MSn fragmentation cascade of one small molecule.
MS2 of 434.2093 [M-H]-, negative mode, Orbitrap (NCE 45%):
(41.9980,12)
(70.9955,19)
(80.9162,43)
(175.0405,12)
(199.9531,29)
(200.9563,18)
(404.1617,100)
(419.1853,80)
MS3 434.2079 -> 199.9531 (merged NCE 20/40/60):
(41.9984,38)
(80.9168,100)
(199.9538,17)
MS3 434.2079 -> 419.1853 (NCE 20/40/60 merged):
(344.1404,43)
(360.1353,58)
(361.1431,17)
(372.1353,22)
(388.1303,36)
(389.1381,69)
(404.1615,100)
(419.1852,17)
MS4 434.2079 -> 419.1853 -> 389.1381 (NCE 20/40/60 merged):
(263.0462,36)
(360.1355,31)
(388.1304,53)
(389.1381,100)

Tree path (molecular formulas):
C25H28N3O4- -(CH3)-> C24H25N3O4- -(C2H6)-> C22H19N3O4-
formula	C25H29N3O4
smiles	COc1ccc(Nc2cc(C(=O)N3CCCC(C)C3)nc3cc(OC)c(OC)cc23)cc1
name	6,7-DIMETHOXY-N-(4-METHOXYPHENYL)-2-(3-METHYLPIPERIDINE-1-CARBONYL)QUINOLIN-4-AMINE
